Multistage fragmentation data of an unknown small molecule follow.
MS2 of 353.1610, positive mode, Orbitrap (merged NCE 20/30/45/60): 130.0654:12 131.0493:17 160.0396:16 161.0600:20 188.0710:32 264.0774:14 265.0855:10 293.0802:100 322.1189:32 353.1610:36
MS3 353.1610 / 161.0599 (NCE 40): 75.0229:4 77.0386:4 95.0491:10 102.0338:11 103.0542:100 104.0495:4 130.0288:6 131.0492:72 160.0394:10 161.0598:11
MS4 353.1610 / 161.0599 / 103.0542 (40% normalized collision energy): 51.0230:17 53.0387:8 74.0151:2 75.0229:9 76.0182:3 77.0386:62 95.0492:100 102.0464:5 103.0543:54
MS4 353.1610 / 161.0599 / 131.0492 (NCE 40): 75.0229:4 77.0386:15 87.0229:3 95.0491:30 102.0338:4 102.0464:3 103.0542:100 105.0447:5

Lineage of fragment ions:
C19H21N4O3+, minus C9H12N4O gives C10H9O2+, minus C2H2O2 gives C8H7+
C19H21N4O3+, minus C9H12N4O gives C10H9O2+, minus CH2O gives C9H7O+
{"adduct": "[M+H]+", "formula": "C19H20N4O3", "smiles": "CNC(=O)N1N=C(c2ccc(N)cc2)c2cc3c(cc2CC1C)OCO3"}
